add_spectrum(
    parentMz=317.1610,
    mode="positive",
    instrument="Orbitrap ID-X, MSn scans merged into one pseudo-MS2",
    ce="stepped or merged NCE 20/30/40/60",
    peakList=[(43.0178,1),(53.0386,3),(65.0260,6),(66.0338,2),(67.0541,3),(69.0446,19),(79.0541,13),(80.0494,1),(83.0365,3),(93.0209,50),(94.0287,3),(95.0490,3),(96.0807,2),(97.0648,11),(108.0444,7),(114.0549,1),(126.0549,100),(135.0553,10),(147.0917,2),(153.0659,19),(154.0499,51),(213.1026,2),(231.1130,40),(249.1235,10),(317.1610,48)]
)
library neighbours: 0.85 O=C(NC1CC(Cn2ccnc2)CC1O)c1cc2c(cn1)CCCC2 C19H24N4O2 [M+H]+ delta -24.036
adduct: [M+H]+
formula: C16H20N4O3
smiles: COc1cccc(C(=O)NC2CC(Cn3ccnc3)CC2O)n1
